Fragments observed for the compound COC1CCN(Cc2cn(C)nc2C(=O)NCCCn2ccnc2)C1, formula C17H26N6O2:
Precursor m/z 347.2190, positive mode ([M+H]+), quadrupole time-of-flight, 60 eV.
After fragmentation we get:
Ion m/z  I
123.0560  1.00
189.0780  0.99
150.0671  0.34
132.0560  0.18
109.0408  0.14
162.0667  0.13
174.0554  0.12
134.0721  0.11
Ion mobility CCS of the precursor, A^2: 175.1
